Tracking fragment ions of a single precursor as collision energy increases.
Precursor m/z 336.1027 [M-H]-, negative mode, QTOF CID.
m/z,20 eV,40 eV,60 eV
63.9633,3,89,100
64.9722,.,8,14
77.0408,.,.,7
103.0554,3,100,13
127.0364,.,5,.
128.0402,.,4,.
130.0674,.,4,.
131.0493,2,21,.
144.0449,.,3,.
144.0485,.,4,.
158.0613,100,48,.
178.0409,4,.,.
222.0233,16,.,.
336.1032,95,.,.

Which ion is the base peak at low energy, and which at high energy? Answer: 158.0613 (C10H8NO-) and 63.9633 (O2S-), respectively.
Question: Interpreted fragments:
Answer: 222.0233 C10H8NO3S-, 158.0613 C10H8NO-, 64.9722 HO2S-, 63.9633 O2S-
Question: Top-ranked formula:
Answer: C15H19N3O4S
Question: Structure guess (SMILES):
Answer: CC(NS(=O)(=O)Cc1cc(-c2ccccc2)no1)C(=O)N(C)C
